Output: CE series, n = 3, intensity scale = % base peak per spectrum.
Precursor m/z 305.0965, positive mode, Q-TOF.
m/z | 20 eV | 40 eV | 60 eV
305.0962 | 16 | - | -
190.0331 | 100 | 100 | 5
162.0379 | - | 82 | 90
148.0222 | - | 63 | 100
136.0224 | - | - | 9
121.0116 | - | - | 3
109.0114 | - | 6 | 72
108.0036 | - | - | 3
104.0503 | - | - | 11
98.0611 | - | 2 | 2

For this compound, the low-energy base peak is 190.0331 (C10H8NOS+) and the high-energy base peak is 148.0222 (C8H6NS+).
ADDUCT: [M+H]+
FRAGMENTS: 190.0331 C10H8NOS+; 162.0379 C9H8NS+; 148.0222 C8H6NS+; 104.0503 C7H6N+
FORMULA: C15H16N2O3S
SMILES: C(CC(=O)N1CCC(C(=O)O)C1)c1nc2ccccc2s1
